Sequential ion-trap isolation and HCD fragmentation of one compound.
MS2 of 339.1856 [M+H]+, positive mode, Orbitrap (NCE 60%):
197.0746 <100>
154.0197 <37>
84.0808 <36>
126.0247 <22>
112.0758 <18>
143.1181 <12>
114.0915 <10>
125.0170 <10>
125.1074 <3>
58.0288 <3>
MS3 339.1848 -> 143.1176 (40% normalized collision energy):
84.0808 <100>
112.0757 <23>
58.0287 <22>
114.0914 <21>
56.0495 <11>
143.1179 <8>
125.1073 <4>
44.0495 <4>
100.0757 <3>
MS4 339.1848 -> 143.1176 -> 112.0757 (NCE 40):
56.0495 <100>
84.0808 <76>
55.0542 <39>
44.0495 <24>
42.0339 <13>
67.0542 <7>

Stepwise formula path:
C16H27N4O2S+ -(C9H12N2OS)-> C7H15N2O+ -(CH5N)-> C6H10NO+
Proposed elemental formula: C16H26N4O2S
Assigned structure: C(=O)(Nc1sc(C)nc1CC(C)C)N1CCCC(C(=O)NC)C1
